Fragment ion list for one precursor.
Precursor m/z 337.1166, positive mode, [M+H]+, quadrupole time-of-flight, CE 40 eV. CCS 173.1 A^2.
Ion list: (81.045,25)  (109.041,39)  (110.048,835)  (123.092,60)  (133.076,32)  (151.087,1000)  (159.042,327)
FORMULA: C17H15F3N2O2
SMILES: O=C(Cc1ccc(C(F)(F)F)cc1)N1CC(C)Oc2ncccc21
